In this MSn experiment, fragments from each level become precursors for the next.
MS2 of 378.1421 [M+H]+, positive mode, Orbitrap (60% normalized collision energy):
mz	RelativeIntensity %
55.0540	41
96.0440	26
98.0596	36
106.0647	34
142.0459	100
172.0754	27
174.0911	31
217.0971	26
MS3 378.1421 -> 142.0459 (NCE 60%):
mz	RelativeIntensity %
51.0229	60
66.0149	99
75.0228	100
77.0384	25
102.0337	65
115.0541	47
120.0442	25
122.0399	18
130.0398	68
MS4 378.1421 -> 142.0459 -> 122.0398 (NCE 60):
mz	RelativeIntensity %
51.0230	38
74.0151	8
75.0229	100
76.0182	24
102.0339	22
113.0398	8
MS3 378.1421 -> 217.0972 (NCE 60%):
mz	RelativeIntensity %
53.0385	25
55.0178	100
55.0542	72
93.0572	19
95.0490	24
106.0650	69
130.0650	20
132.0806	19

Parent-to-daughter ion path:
C19H19F3N3O2+ -(C12H13FN2O2)-> C7H6F2N+ -(FH)-> C7H5FN+
C19H19F3N3O2+ -(C7H6F3N)-> C12H13N2O2+
FORMULA: C19H18F3N3O2
SMILES: N(C(=O)NCC1CC(=O)N(c2ccccc2)C1)c1ccccc1C(F)(F)F
